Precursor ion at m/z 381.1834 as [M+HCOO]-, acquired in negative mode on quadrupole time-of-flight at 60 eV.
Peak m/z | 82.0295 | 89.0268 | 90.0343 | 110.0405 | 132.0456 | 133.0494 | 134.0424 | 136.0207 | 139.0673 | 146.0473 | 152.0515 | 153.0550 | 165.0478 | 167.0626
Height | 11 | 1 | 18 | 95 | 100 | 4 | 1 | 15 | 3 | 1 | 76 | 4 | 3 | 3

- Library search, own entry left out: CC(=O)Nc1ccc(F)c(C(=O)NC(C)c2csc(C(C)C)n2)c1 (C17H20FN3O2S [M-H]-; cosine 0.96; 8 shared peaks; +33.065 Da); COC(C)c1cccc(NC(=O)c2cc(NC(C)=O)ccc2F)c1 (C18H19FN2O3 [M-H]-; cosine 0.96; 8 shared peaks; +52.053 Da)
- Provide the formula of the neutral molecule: C18H25FN2O3
- Peak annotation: 167.0626 C8H8FN2O-, 152.0515 C8H7FNO-, 136.0207 C7H3FNO-, 132.0456 C8H6NO-, 110.0405 C6H5FN-, 90.0343 C6H4N-, 82.0295 C4H4NO-
- Detected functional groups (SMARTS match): amide, alcohol, benzene ring, aryl fluoride
- Molecular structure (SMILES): CC(=O)Nc1ccc(F)c(C(=O)NCC(C)(O)C2CCCCC2)c1
